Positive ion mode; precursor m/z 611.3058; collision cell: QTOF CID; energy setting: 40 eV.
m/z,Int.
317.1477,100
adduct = [2M+Na]+
formula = C15H22N2O4
fragments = 317.1477 C15H22N2NaO4+
